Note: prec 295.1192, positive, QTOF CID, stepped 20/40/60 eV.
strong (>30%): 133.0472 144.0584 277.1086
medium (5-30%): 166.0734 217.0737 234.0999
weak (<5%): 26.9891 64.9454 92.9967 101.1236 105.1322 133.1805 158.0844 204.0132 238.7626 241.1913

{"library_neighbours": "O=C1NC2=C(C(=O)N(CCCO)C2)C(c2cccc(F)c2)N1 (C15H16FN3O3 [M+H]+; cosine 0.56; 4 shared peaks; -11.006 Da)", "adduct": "[M+H]+", "neutral_mass": "294.1117", "formula": "C16H14N4O2", "fragments": "277.1086 C16H13N4O+", "neutral_losses": "H2O (water) to 277.1086", "smiles": "O=C(Nc1cccc(CO)c1)c1cccc(-c2ncn[nH]2)c1"}
